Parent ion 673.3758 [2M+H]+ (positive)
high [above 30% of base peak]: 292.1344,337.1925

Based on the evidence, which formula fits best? C21H24N2O2. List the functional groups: amide, benzene ring. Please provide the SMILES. c1(NC(=O)C2CCCc3ccccc32)cc(C(=O)N(C)C)ccc1C. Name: N-[5-(dimethylcarbamoyl)-2-methylphenyl]-1,2,3,4-tetrahydronaphthalene-1-carboxamide. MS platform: Bruker timsTOF Pro 2. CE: 40 eV. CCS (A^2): 254.8.
